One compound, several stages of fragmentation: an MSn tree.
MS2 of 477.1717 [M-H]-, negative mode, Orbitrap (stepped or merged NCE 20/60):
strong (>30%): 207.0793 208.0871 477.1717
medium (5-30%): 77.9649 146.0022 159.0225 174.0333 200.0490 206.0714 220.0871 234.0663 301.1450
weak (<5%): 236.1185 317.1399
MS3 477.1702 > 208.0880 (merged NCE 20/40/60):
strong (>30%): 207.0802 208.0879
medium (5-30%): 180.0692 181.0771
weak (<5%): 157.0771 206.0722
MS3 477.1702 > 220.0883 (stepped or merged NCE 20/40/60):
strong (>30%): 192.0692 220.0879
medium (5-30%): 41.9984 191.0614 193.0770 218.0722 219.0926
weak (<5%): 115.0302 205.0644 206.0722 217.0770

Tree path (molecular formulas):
C24H25N6O3S- -(C11H15N3O3S)-> C13H10N3-
C24H25N6O3S- -(C10H15N3O3S)-> C14H10N3-
State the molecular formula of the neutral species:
C24H26N6O3S
SMILES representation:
CCn1cnc(S(=O)(=O)N2CCCC(C(=O)Nc3ccc(-c4nc5ccccc5[nH]4)cc3)C2)c1
What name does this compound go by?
N-[4-(1H-1,3-BENZODIAZOL-2-YL)PHENYL]-1-[(1-ETHYL-1H-IMIDAZOL-4-YL)SULFONYL]PIPERIDINE-3-CARBOXAMIDE
